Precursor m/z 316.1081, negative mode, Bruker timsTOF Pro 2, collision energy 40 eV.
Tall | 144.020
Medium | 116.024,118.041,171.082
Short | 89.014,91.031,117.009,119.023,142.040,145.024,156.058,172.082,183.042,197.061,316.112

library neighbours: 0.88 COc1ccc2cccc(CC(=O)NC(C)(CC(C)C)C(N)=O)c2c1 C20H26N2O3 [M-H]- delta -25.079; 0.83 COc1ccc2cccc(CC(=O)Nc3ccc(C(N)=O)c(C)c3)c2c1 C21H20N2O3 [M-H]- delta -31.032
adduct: [M-H]-
candidate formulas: C14H16ClN7 (-0.6 ppm), C19H15N3O2 (-3.3 ppm), C12H23ClF2NO2P (+9.7 ppm); 52 CHNOPSFCl formulas within 10 ppm
formula: C19H15N3O2
fragments: 197.061 C13H9O2-, 171.082 C12H11O-, 144.020 C7H2N3O-, 118.041 C6H4N3-, 116.024 C6H2N3-
smiles: CCc1ccc(-c2ccc(C(=O)Nc3ccc(C#N)cn3)o2)cc1
